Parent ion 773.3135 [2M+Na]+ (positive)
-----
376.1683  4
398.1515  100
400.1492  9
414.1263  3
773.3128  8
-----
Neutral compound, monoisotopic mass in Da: 375.1617
Empirical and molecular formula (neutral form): C19H25N3O3S
Instrument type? Bruker timsTOF Pro 2
Collision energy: 20 eV
CCS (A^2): 265.0
